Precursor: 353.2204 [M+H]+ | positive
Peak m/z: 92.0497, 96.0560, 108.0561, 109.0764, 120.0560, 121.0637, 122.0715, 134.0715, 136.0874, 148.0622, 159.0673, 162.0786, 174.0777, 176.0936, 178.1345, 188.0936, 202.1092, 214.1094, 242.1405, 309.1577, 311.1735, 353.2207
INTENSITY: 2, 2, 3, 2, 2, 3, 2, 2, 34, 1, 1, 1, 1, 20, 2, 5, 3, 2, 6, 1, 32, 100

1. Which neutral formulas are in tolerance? C18H24N8 (+2.1 ppm), C10H28N10O2S (+3.9 ppm), C17H31F3N2S (-8.2 ppm), C16H34Cl2N4 (-8.3 ppm), C11H29N8O3P (+8.8 ppm); 30 CHNOPSFCl formulas within 10 ppm
2. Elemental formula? C18H24N8
3. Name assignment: 9-cyclopropyl-6-{3-[4-(propan-2-yl)-4H-1,2,4-triazol-3-yl]piperidin-1-yl}-9H-purine
4. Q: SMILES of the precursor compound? CC(C)n1cnnc1C1CCCN(c2ncnc3c2ncn3C2CC2)C1
5. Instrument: Bruker timsTOF Pro 2
6. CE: stepped 20/40/60 eV
7. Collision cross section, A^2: 185.1
